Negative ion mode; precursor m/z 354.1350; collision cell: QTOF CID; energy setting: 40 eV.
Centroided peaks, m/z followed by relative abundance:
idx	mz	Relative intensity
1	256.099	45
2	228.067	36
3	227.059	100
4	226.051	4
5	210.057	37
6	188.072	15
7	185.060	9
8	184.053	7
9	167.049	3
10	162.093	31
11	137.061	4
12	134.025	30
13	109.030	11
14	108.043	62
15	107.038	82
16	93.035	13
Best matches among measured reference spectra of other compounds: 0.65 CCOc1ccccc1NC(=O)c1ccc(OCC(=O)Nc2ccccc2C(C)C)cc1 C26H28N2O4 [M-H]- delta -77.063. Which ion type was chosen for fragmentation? [M-H]-. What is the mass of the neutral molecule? 355.1420. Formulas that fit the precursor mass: C20H21NO5 (+0.9 ppm), C15H30ClNO2S2 (+4.6 ppm), C13H26FN3O3S2 (+6.5 ppm); 64 CHNOPSFCl formulas within 10 ppm. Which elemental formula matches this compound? C20H21NO5. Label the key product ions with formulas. 256.099 C15H14NO3-; 228.067 C13H10NO3-; 227.059 C13H9NO3-; 210.057 C13H8NO2-; 107.038 C6H5NO-. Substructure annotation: carboxylic acid, amide, benzene ring, pyrrolidine. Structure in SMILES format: CCOc1ccccc1Oc1ccccc1C(=O)N1CCC(C(=O)O)C1.
